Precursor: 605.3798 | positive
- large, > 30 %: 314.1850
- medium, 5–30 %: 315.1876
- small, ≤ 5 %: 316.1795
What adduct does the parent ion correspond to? [2M+Na]+. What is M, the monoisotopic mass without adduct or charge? 291.1947. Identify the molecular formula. C16H25N3O2. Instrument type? Bruker timsTOF Pro 2. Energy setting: 20 eV. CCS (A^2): 241.8.
